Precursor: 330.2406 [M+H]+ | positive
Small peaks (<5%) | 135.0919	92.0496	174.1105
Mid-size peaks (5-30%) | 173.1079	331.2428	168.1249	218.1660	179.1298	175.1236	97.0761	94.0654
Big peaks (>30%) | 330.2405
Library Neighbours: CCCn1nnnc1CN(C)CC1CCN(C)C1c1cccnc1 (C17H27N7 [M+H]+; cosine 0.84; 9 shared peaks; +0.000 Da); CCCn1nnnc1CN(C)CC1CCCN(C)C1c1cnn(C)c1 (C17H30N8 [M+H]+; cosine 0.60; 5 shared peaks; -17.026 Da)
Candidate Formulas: C17H27N7 (+1.6 ppm), C14H28FN7O (-1.9 ppm), C16H32ClN5 (-3.9 ppm); 10 CHNOPSFCl formulas within 10 ppm
Formula: C17H27N7
Smiles: CC(C)n1nnnc1CN(C)CC1CCN(C)C1c1cccnc1
Instrument: Bruker timsTOF Pro 2
Collision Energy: stepped 20/40/60 eV
Ccs: 180.6
